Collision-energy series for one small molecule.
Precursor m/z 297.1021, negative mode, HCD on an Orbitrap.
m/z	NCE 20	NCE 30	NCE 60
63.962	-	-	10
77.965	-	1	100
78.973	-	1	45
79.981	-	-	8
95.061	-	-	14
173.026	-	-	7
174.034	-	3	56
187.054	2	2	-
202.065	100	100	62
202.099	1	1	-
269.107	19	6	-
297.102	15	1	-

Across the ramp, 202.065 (C7H12N3O2S-) is the base peak at the low end and 77.965 (NO2S-) at the high end.
Which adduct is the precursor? [M-H]-. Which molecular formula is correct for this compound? C12H18N4O3S. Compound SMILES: CCn1nc(C)c(S(=O)(=O)NCCc2cnoc2)c1C.
